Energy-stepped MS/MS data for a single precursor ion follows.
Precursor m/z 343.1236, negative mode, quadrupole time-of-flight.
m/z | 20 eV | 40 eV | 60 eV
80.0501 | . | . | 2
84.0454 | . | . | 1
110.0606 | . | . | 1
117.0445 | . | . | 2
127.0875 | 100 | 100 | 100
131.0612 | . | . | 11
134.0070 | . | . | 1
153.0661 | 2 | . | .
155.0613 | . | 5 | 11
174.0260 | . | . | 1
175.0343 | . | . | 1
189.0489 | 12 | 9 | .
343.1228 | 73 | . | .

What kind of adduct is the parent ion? [M-H]-
Main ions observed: 189.0489 C10H9N2S-; 127.0875 C6H11N2O-
What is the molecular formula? C17H20N4O2S
Structure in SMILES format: Cc1ccc(-c2ncccc2NC(=O)N2CCCC(C(N)=O)C2)s1
Known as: N1-[2-(5-methylthiophen-2-yl)pyridin-3-yl]piperidine-1,3-dicarboxamide
